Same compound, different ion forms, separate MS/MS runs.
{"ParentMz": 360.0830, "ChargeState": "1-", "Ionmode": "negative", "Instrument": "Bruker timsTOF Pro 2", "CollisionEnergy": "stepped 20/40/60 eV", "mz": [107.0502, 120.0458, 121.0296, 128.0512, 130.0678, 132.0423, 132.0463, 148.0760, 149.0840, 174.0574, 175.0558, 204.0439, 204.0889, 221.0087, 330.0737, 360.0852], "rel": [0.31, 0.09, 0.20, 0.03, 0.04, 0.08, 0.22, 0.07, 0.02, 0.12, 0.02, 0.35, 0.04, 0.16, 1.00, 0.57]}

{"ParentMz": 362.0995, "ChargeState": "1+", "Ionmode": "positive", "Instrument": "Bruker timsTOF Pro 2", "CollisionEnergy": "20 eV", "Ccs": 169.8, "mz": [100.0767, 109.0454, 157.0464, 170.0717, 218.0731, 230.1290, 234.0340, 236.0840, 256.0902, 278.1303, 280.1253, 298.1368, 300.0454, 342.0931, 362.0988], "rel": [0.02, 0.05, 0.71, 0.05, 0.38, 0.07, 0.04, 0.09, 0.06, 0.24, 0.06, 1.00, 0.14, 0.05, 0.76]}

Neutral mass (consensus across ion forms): 361.0903 from 360.0830 as [M-H]-, 361.0922 from 362.0995 as [M+H]+
State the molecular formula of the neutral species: C14H17F2N3O4S. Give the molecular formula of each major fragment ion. from the [M+H]+ precursor, 342.0931 C14H17FN3O4S+; 300.0454 C11H11FN3O4S+; 157.0464 C8H7F2O+. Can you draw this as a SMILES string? CCCn1c(CO)nnc1S(=O)(=O)Cc1ccccc1OC(F)F. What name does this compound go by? (5-{[2-(difluoromethoxy)phenyl]methanesulfonyl}-4-propyl-4H-1,2,4-triazol-3-yl)methanol.
